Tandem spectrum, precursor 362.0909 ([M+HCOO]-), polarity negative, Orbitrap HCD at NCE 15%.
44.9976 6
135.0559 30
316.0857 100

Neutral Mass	317.0931
Formula	C16H16ClN3O2
Fragments	316.0857 C16H15ClN3O2-; 135.0559 C7H7N2O-
Groups	amide; benzene ring; pyrimidine; aryl chloride
Smiles	O=C(NCCn1cnc(C2CC2)cc1=O)c1ccc(Cl)cc1
